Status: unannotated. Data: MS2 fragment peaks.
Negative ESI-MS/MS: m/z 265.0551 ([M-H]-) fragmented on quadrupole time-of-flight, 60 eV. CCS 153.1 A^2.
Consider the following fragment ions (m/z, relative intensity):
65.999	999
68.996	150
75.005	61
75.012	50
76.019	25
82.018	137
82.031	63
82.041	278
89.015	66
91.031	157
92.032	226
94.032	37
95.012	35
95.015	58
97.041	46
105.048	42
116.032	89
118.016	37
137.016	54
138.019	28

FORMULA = C8H9F3N4O3
SMILES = Cn1cc(C(=O)NC(CC(=O)O)C(F)(F)F)nn1
